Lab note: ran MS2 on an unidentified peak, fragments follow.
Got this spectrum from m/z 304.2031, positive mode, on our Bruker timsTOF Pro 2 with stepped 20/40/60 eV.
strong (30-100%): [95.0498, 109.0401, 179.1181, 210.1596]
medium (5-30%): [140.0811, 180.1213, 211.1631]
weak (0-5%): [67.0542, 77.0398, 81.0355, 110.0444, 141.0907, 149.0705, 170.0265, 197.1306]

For [M+H]+ the neutral molecule weighs 304.2031 - 1.0073 = 303.1958.
Got 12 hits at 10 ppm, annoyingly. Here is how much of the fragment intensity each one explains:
C10H25N9S +1.5 ppm, 74%
C17H25N3O2 +3.8 ppm, 90%
C12H23F2N7 -8.2 ppm, 79%
C10H22FN9O +8.9 ppm, 88%
Most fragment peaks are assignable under C17H25N3O2, so it is kept (+3.8 ppm, RDBE 7).
Identify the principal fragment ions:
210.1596 C11H20N3O+, loss of C6H6O
179.1181 C10H15N2O+, loss of C7H11NO
140.0811 C6H10N3O+, loss of C11H16O
109.0401 C5H5N2O+, loss of C12H21NO
95.0498 C6H7O+, loss of C11H19N3O
77.0398 C6H5+, loss of C11H21N3O2
Interpreted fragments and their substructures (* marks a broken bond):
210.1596 *N(C)C(=O)c1cc(C)n(C(CC)CC)n1
179.1181 *C(=O)c1cc(C)n(C(CC)CC)n1
140.0811 *N(C)C(=O)c1cc(C)n(*)n1
109.0401 *C(=O)c1cc(C)n(*)n1
Structure: CCC(CC)n1nc(C(=O)N(C)Cc2ccoc2C)cc1C (C17H25N3O2).
